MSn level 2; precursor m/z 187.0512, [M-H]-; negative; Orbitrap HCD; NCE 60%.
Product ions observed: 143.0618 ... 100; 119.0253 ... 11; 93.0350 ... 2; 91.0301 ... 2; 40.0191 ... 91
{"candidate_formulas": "C10H8N2O2 (-0.5 ppm), C7H12ClF3 (+2.7 ppm), C5H9ClN6 (+4.0 ppm)", "formula": "C10H8N2O2", "fragments": "143.0618 C9H7N2-", "rdbe": "8", "smiles": "O=C(O)c1cnc(-c2ccccc2)[nH]1"}
